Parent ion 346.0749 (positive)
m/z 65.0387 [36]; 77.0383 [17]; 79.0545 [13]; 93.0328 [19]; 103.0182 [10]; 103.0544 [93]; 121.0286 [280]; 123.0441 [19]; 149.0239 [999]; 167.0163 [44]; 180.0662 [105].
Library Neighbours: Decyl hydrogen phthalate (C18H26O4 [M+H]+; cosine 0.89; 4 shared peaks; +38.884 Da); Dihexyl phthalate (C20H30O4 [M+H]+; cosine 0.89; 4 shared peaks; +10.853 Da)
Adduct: [M+H]+
Neutral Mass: 345.0671
Candidate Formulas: C17H15NO5S (+1.5 ppm), C12H10F3N5O4 (-2.5 ppm), C13H6F3N9 (-6.4 ppm), C13H9ClFN9 (+6.6 ppm), C11H20ClNO7S (+7.9 ppm); 95 CHNOPSFCl formulas within 10 ppm
Formula: C17H15NO5S
Smiles: CN(C(=O)c1ccc(C(=O)O)cc1)C1CS(=O)(=O)c2ccccc21
Instrument: Bruker timsTOF Pro 2
Collision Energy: 40 eV
Ccs: 177.6
